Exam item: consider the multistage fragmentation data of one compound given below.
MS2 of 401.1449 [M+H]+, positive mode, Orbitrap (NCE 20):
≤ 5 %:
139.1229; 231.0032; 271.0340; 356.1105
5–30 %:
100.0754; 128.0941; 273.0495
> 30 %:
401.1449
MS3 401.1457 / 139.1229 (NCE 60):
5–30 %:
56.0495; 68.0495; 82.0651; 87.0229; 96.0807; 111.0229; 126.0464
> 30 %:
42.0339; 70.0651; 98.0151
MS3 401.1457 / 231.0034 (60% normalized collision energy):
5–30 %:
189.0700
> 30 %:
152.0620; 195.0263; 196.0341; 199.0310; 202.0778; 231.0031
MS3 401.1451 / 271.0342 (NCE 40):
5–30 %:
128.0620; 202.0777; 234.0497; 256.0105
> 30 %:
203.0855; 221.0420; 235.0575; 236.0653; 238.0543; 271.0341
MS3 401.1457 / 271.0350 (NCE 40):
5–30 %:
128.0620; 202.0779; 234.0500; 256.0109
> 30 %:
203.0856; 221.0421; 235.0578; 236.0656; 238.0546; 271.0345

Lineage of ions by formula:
C22H26ClN2OS+, minus C14H11ClOS gives C8H15N2+
C22H26ClN2OS+, minus C9H18N2O gives C13H8ClS+
C22H26ClN2OS+, minus C6H14N2O gives C16H12ClS+
C22H26ClN2OS+, minus C6H14N2O gives C16H12ClS+
Which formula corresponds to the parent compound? C22H25ClN2OS. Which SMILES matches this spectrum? OCCN1CCN(CCC=C2c3ccccc3Sc3ccc(Cl)cc32)CC1. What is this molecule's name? Zuclopenthixol.
